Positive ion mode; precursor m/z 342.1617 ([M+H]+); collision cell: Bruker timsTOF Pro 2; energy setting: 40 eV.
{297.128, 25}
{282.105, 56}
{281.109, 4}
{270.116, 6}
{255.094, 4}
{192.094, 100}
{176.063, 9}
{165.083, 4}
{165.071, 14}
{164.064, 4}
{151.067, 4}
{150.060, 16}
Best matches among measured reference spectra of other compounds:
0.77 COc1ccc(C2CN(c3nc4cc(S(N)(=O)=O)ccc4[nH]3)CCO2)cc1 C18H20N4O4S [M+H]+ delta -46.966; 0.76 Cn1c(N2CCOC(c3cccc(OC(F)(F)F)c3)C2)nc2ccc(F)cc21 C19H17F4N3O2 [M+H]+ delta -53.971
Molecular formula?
C19H20FN3O2
SMILES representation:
c1cc(OC)ccc1C1CN(c2nc3ccc(F)cc3n2C)CCO1
